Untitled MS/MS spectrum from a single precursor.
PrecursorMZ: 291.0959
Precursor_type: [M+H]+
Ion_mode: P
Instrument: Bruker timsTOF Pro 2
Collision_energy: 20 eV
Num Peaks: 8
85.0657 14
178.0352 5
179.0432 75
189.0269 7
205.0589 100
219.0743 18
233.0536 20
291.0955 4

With [M+H]+ as the ion type, we get M = 291.0959 - 1.0073 = 290.0886.
Mass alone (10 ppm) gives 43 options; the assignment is C12H13F3N2O3, error +2.7 ppm, RDBE 6.
What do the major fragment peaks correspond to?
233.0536 C9H8F3N2O2+, loss of C3H6O
219.0743 C9H10F3N2O+, loss of C3H4O2
205.0589 C8H8F3N2O+, loss of C4H6O2
179.0432 C6H6F3N2O+, loss of C6H8O2
85.0657 C5H9O+, loss of C7H5F3N2O2
Matched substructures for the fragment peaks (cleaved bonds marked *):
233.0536 *C(C)C(=O)Nc1cc(C(F)(F)F)c[nH]c1=O
179.0432 *Nc1cc(C(F)(F)F)c[nH]c1=O
85.0657 *C(C)OCC=C
Identified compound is N-[2-oxo-5-(trifluoromethyl)-1,2-dihydropyridin-3-yl]-2-(prop-2-en-1-yloxy)propanamide; C12H13F3N2O3; c1(NC(=O)C(C)OCC=C)cc(C(F)(F)F)c[nH]c1=O
